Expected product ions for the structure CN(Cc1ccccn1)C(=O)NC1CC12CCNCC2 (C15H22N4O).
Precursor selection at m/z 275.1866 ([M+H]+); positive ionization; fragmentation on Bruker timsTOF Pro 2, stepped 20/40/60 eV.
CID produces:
productMz <- c(123.092, 275.187, 153.103, 92.050, 80.050, 110.097, 149.072)
RelativeIntensity <- c(999, 549, 444, 420, 163, 88, 70)
ann <- c("C7H11N2+", "C15H23N4O+", "C8H13N2O+", "C6H6N+", "C5H6N+", "C7H12N+", "C8H9N2O+")
